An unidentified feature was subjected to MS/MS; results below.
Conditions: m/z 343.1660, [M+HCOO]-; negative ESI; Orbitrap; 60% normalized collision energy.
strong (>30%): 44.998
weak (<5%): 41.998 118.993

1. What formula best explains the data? C18H22N2O2
2. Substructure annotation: amide; benzene ring
3. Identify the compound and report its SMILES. Cc1noc(C)c1CNC(=O)CC1CCCc2ccccc21
